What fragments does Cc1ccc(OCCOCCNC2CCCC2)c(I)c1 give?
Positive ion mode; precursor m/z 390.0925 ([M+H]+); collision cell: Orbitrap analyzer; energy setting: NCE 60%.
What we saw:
44.0493: 100 = C2H6N+
69.0694: 18 = C5H9+
112.1116: 18 = C7H14N+
